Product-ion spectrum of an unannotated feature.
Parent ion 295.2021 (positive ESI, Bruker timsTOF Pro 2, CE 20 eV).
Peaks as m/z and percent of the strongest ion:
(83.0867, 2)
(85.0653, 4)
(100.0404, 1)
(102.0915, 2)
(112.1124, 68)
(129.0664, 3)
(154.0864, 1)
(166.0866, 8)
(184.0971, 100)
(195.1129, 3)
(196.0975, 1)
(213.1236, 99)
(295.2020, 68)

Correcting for [M+H]+, the parent compound comes out at 295.2021 - 1.0073 = 294.1948 Da.
Even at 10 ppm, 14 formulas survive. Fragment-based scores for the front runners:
C16H26N2O3 +1.6 ppm, 99%
C14H28F2N2S +2.4 ppm, 92%
C11H27ClN6O +4.5 ppm, 63%
With C16H26N2O3, the peak at m/z 166.0866 becomes C9H12NO2+; with C14H28F2N2S it stays unassigned.
Formula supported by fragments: C16H26N2O3, +1.6 ppm, RDBE 5.
Fragment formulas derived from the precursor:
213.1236 C10H17N2O3+, loss of C6H10
184.0971 C9H14NO3+, loss of C7H13N
166.0866 C9H12NO2+, loss of C7H15NO
129.0664 C5H9N2O2+, loss of C11H18O
112.1124 C7H14N+, loss of C9H13NO3
85.0653 C5H9O+, loss of C11H18N2O2
Interpreted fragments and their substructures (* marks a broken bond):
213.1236 *N1CC(C(=O)NCC2CCCO2)CC1=O
184.0971 *C(=O)CC(*)C(=O)NCC1CCCO1
129.0664 *NC(=O)C1CC(=O)N(*)C1
112.1124 *CN(*)C1CCCCC1
Result: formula C16H26N2O3, SMILES O=C(NCC1CCCO1)C1CC(=O)N(C2CCCCC2)C1
